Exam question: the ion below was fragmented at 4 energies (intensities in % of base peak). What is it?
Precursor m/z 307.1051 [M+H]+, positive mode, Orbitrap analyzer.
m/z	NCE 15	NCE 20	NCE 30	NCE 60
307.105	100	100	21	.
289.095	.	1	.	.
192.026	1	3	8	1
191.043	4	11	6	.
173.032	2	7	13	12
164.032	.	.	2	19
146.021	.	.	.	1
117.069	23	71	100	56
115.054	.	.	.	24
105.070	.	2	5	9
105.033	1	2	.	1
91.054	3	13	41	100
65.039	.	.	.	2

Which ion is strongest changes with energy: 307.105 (C16H14F3N2O+) at the low end, 91.054 (C7H7+) at the high end.
FORMULA	C16H13F3N2O
SMILES	FC(F)(F)c1ccc(C2=NC(Cc3ccccc3)CO2)nc1
NAME	(S)-4-Benzyl-2-(5-(trifluoromethyl)pyridin-2-yl)-4,5-dihydrooxazole
